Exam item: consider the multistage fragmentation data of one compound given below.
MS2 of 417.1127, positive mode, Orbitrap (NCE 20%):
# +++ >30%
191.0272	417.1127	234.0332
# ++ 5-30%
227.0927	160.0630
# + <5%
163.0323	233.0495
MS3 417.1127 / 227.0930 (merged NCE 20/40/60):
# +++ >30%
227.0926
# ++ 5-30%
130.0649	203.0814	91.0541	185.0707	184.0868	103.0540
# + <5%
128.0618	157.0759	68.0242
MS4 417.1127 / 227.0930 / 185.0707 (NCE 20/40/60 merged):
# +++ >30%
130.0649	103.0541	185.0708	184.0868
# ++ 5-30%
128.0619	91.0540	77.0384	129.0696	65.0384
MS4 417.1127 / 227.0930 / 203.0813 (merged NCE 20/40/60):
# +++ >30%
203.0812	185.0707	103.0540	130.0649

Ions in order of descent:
C21H17N6O2S+, minus C9H6N2OS gives C12H11N4O+, minus CH2N2 gives C11H9N2O+
{"adduct": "[M+H]+", "formula": "C21H16N6O2S", "smiles": "c1cccc2nc(CSc3n[nH]c(=O)c4cc(-c5ccc(C)cc5)nn34)cc(=O)n12"}
